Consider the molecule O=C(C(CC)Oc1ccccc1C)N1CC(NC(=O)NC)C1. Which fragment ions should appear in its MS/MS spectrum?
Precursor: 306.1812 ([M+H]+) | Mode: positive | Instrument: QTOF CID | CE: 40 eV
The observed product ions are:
over 30%: m/z 113.071 [C5H9N2O+] 121.065 [C8H9O+] 184.109 [C8H14N3O2+]
5 to 30%: m/z 91.055 [C7H7+] 107.050 [C7H7O+] 130.098 [C5H12N3O+] 131.082 149.097 [C10H13O+]
Ion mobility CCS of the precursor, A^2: 173.2
